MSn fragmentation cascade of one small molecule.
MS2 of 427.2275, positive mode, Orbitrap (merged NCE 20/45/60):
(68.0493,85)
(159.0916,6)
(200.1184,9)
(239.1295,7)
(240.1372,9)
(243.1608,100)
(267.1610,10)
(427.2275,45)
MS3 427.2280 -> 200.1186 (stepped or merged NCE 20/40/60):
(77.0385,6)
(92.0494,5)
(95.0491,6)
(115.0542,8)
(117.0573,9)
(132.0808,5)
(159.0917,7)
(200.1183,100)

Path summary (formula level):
C22H31N6OS+ -(C10H17N3OS)-> C12H14N3+
- Ionized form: [M+H]+
- Determine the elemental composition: C22H30N6OS
- Proposed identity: Teneligliptin
- SMILES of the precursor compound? Cc1cc(N2CCN(C3CNC(C(=O)N4CCSC4)C3)CC2)n(-c2ccccc2)n1
